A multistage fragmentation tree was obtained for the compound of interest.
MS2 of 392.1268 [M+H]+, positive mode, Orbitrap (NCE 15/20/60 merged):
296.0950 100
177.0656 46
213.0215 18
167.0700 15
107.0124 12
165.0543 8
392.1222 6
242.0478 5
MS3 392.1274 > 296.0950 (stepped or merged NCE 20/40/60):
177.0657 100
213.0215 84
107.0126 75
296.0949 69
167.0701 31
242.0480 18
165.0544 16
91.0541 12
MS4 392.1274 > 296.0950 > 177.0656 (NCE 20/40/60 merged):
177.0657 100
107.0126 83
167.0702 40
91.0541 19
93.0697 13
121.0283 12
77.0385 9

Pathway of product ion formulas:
C18H22N3O5S+ -(C4H4N2O)-> C14H18NO4S+
Q: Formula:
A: C18H21N3O5S
Q: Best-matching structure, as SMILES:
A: O=S(=O)(c1ccc2c(c1)OCCCO2)N1CCCC(Oc2cnccn2)C1
